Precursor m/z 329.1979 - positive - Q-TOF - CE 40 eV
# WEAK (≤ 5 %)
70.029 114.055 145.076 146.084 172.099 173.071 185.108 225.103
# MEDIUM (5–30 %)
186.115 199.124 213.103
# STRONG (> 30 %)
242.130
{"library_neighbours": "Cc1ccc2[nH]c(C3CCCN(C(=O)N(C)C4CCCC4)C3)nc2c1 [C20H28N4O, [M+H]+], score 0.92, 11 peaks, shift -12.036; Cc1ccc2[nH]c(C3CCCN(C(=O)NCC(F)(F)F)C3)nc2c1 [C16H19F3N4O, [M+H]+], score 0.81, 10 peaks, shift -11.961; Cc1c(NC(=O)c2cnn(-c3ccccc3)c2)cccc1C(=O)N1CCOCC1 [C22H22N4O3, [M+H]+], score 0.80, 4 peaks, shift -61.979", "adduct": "[M+H]+", "neutral_mass": "328.1899", "formula": "C18H24N4O2", "fragments": "242.130 C14H16N3O+, 213.103 C13H13N2O+, 199.124 C13H15N2+, 186.115 C12H14N2+, 185.108 C12H13N2+, 145.076 C9H9N2+, 114.055 C5H8NO2+", "smiles": "Cc1ccc2[nH]c(C3CCCN(C(=O)N4CCOCC4)C3)nc2c1"}
